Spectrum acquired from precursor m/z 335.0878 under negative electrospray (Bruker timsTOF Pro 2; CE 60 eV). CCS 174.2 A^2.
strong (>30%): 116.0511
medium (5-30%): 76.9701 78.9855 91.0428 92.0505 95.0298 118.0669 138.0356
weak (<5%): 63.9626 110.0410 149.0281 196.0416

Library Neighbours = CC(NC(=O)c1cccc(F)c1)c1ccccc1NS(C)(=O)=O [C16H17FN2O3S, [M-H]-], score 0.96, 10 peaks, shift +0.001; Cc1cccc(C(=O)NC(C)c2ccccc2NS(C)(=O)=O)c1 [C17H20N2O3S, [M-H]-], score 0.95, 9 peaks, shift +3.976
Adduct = [M-H]-
Formula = C16H17FN2O3S
Smiles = CS(=O)(=O)Nc1ccccc1C(C)NC(=O)c1ccc(F)cc1
